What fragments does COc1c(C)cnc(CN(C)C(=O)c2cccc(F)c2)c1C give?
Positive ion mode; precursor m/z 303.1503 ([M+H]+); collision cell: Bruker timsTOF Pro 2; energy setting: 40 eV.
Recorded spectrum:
mzs = [77.039, 91.055, 93.070, 94.042, 95.030, 120.082, 123.025, 150.092];
intensities = [156, 103, 318, 29, 266, 1000, 646, 490];
